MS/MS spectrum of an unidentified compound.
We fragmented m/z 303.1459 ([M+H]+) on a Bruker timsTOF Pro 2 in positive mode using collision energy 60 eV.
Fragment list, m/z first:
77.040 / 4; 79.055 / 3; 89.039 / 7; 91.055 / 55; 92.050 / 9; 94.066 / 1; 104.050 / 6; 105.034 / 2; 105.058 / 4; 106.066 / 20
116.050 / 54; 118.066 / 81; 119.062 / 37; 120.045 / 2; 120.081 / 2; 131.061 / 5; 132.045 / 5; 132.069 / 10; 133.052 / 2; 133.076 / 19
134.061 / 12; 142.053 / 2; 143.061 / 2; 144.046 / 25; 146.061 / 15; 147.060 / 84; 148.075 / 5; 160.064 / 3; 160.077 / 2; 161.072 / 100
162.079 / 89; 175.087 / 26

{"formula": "C15H18N4O3", "smiles": "CN1Cc2c(NCC(=O)NC(=O)NC3CC3)cccc2C1=O"}
